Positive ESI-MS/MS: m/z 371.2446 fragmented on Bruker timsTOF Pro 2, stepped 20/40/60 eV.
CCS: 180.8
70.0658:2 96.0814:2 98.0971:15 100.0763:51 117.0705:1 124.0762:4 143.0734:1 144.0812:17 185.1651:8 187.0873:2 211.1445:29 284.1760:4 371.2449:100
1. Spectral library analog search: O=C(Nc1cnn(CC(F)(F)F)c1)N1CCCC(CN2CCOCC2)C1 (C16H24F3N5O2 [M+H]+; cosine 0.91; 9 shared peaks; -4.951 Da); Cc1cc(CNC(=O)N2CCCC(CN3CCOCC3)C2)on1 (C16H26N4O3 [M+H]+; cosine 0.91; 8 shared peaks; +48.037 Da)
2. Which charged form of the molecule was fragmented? [M+H]+
3. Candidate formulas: C13H32ClFN8O (+0.4 ppm), C21H30N4O2 (+1.2 ppm), C14H27FN10O (+5.4 ppm), C16H36FN2O4P (-6.3 ppm); 36 CHNOPSFCl formulas within 10 ppm
4. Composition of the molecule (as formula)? C21H30N4O2
5. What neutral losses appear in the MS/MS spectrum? C4H9NO (morpholine) to 284.1760
6. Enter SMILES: O=C(NCCc1c[nH]c2ccccc12)N1CCCC(CN2CCOCC2)C1
